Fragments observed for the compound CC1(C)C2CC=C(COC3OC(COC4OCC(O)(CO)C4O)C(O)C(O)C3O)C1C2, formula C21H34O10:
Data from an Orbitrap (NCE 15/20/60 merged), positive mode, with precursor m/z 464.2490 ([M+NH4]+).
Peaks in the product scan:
57.0333(26) <C3H5O+>
69.0332(67) <C4H5O+>
79.0539(27) <C6H7+>
85.0281(49) <C4H5O2+>
87.0437(24) <C4H7O2+>
91.0539(15) <C7H7+>
93.0696(85) <C7H9+>
97.0281(35) <C5H5O2+>
107.0852(20) <C8H11+>
115.0387(85) <C5H7O3+>
127.0387(10) <C6H7O3+>
133.0493(100) <C5H9O4+>
135.1166(79) <C10H15+>
145.0494(20) <C6H9O4+>
150.0760(28)
177.1275(12) <C12H17O+>
259.0812(23) <C11H15O7+>
267.1590(34) <C15H23O4+>
295.1027(42) <C11H19O9+>
297.1696(10) <C16H25O5+>
